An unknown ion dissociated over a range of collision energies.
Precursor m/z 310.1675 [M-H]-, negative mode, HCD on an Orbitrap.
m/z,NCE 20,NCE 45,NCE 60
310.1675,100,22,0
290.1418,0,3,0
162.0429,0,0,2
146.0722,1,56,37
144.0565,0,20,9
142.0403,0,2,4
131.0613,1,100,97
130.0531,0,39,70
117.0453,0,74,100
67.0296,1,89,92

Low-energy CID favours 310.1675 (C17H20N5O-), whereas high-energy CID favours 117.0453 (C7H5N2-).
Fragmentation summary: 146.0722 C8H8N3-, 144.0565 C8H6N3-, 131.0613 C8H7N2-, 130.0531 C8H6N2-, 117.0453 C7H5N2-, 67.0296 C3H3N2-. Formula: C17H21N5O. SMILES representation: OC1CC(Cn2cccn2)CC1NCc1cccc2cn[nH]c12.
